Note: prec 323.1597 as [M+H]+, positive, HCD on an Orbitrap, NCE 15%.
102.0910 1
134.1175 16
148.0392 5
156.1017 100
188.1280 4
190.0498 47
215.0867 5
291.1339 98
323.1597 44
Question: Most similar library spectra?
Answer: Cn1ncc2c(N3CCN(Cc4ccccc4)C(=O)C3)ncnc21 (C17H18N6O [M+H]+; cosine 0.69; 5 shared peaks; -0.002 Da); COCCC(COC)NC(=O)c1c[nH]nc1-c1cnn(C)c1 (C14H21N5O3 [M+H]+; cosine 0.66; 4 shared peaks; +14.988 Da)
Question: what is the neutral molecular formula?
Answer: C16H22N2O5
Question: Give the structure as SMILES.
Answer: C(COC)N(CCOC)C(=O)CCn1c(=O)oc2ccccc21
